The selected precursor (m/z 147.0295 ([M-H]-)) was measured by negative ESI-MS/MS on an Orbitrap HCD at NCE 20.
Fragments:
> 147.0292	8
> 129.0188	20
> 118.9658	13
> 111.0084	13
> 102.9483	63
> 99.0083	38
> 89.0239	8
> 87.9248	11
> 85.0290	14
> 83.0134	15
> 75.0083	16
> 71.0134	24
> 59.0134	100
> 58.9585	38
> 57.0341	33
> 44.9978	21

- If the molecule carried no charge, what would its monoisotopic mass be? 148.0372
- Ion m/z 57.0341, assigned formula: C3H5O-
- Product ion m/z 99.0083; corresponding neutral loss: CH4O2
- Any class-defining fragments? 59.0134 = acetate or sugar cross-ring ion
- Elemental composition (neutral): C5H8O5
- Calc. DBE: 2
- Class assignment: Organooxygen compounds / Carbohydrates and carbohydrate conjugates
- List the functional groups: lactone; alcohol
- Structure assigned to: D-Ribono-1,4-lactone
- Resolved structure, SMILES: C1(=O)OC(CO)C(O)C1O
